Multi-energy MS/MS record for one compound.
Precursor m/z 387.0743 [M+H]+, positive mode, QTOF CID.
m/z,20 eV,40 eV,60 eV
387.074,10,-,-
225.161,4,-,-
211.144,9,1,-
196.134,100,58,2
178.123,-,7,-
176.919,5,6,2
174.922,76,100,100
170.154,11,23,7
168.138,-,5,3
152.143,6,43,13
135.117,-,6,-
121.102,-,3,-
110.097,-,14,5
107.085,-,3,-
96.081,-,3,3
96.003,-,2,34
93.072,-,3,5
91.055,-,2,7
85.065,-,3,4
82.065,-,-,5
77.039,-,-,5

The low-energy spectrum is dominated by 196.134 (C11H18NO2+), the high-energy spectrum by 174.922 (C5H4BrS+).
fragments: 196.134 C11H18NO2+; 174.922 C5H4BrS+; 170.154 C10H20NO+; 152.143 C10H18N+; 110.097 C7H12N+; 96.003 C5H4S+
formula: C16H23BrN2O2S
name: N-[(5-bromothiophen-2-yl)methyl]-4-(oxan-2-yl)piperidine-1-carboxamide
smiles: O=C(NCc1ccc(Br)s1)N1CCC(C2CCCCO2)CC1
